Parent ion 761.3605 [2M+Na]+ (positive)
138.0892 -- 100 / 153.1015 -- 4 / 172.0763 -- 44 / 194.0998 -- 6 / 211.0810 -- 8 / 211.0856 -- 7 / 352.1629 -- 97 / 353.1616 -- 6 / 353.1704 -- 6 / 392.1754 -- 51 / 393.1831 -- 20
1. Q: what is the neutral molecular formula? C18H25F2N3O3
2. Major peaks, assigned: 392.1754 C18H25F2N3NaO3+, 153.1015 C8H13N2O+, 138.0892 C6H13NNaO+
3. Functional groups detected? alcohol, aniline nitrogen, urea, benzene ring, pyrrolidine
4. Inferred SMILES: CC1CCN(C(=O)NC2CCN(c3ccccc3OC(F)F)C2)C1CO
5. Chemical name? N-{1-[2-(difluoromethoxy)phenyl]pyrrolidin-3-yl}-2-(hydroxymethyl)-3-methylpyrrolidine-1-carboxamide
6. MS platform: Bruker timsTOF Pro 2
7. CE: 60 eV
8. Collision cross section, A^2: 257.7
